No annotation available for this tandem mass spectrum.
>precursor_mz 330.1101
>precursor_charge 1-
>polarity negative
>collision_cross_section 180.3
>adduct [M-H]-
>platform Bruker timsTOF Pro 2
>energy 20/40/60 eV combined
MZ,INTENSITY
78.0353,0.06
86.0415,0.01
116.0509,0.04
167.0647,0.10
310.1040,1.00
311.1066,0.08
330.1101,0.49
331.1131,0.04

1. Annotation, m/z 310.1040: C14H17FN3O2S-
2. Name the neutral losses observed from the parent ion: FH (hydrogen fluoride) to 310.1040
3. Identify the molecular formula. C14H19F2N3O2S
4. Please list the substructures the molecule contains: urea; thiazole
5. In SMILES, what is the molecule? CC1(C)CCc2sc(NC(=O)N3CCOCC(F)(F)C3)nc21
